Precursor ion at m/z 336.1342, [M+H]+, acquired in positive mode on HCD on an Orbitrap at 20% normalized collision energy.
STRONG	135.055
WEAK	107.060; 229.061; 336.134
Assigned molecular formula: C19H17N3O3. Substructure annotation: urea, benzene ring, furan. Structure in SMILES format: C1(c2ccco2)=NN(C(=O)Nc2ccc(C)cc2)C(c2ccco2)C1.
